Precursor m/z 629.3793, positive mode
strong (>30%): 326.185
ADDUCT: [2M+Na]+
NEUTRAL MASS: 303.1947
FORMULA: C17H25N3O2
INSTRUMENT: Bruker timsTOF Pro 2
COLLISION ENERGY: 20/40/60 eV combined
CCS: 242.2
